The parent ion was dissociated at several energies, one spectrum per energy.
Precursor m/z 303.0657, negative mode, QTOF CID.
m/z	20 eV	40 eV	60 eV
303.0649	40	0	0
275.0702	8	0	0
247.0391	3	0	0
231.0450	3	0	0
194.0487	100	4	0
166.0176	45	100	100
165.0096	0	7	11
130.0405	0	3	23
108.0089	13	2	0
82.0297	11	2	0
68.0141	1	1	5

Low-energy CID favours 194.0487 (C9H9ClN3-), whereas high-energy CID favours 166.0176 (C7H5ClN3-).
- What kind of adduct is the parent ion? [M-H]-
- Give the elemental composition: C14H13ClN4O2
- Enter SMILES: CCn1c(NC(=O)Cc2ccon2)nc2cc(Cl)ccc21
